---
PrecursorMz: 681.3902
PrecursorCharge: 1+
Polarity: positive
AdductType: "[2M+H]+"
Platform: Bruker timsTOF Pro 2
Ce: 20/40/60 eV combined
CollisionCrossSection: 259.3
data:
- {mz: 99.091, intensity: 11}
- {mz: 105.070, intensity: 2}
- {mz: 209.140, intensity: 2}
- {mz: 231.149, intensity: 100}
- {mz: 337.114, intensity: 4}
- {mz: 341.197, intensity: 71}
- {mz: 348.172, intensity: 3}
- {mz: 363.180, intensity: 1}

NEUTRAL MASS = 340.1899
FORMULA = C19H24N4O2
SMILES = Cc1ccccc1CC(=O)N1CCN(Cc2nc(C3CC3)no2)CC1
